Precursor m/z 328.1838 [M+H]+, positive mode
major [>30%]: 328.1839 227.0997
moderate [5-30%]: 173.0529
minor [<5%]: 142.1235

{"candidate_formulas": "C9H23F2N9S (0.0 ppm), C13H24F3N3O3 (-1.4 ppm), C16H23F2N3O2 (+2.1 ppm), C11H26FN5O3S (+7.6 ppm); 28 CHNOPSFCl formulas within 10 ppm", "formula": "C16H23F2N3O2", "smiles": "CC1CN(C2CCN(c3ccc(OC(F)F)cn3)CC2)CCO1", "instrument": "Bruker timsTOF Pro 2", "collision_energy": "20 eV", "ccs": "168.7"}
